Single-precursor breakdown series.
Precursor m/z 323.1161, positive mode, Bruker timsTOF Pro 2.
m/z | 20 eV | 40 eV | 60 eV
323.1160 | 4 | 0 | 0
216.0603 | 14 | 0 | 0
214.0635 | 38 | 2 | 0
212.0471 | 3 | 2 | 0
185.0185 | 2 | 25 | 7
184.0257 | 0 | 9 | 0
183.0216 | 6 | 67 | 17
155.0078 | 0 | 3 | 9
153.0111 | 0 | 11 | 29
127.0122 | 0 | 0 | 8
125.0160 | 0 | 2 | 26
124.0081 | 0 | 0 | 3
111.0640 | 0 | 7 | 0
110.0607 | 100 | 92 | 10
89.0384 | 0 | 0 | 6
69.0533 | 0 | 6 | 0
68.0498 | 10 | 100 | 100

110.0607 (C6H8NO+) rules the low-energy spectrum, and 68.0498 (C4H6N+) rules the high-energy one.
adduct: [M+H]+
formula: C16H19ClN2O3
smiles: C(c1c(C)noc1C)N(C)Cc1cc(C(=O)OC)ccc1Cl
